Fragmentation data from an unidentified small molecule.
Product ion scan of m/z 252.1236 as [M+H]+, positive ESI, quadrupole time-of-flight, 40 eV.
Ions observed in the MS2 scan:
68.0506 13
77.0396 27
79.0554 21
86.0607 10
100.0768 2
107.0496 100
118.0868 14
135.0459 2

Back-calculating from [M+H]+, 252.1236 - 1.0073 yields a neutral mass of 251.1163 Da.
Candidates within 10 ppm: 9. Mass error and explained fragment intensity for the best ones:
C13H17NO4 +2.3 ppm, 100%
C10H18FNO5 -2.3 ppm, 47%
C14H13N5 -3.1 ppm, 92%
C11H14FN5O -7.6 ppm, 99%
Most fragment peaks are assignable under C13H17NO4, so it is kept (+2.3 ppm, RDBE 6).
Peak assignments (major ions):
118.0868 C5H12NO2+, loss of C8H6O2
107.0496 C7H7O+, loss of C6H11NO3
79.0554 C6H7+, loss of C7H11NO4
77.0396 C6H5+, loss of C7H13NO4; phenyl
68.0506 C4H6N+, loss of C9H12O4
Possible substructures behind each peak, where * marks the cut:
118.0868 *N1CC(O)C(OC)C1
107.0496 *Cc1ccccc1O
79.0554 *c1ccccc1*
77.0396 *c1ccccc1*
The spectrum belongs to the C13H17NO4 compound COC1CN(C(=O)Cc2ccccc2O)CC1O.
Stereochemistry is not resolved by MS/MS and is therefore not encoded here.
